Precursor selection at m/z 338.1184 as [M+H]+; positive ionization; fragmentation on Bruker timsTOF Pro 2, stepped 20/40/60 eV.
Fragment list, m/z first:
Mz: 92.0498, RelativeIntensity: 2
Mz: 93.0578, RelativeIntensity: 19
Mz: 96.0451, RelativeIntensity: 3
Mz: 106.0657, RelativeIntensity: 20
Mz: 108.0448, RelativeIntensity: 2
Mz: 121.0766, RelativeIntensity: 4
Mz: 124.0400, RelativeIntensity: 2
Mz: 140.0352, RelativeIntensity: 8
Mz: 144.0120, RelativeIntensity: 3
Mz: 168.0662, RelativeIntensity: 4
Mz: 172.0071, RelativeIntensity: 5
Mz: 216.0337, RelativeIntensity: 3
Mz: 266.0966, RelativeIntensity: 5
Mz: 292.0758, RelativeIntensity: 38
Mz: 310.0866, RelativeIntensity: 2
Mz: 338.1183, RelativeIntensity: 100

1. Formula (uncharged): C15H19N3O4S
2. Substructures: ester, sulfonamide, pyridine
3. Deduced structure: CCOC(=O)c1cc(S(=O)(=O)NCCc2cccnc2)cn1C
